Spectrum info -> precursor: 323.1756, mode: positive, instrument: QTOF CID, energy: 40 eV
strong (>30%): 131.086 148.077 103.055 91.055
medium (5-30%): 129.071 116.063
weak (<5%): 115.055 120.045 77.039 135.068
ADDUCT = [M+H]+
FORMULA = C20H22N2O2
SMILES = O=C(CN1CCOc2ccccc21)NC1(c2ccccc2)CCC1
